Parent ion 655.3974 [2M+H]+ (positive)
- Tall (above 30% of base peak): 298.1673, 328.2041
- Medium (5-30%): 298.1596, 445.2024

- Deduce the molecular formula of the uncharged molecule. C19H25N3O2
- MS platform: Bruker timsTOF Pro 2
- Energy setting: 60 eV
- CCS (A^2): 237.4
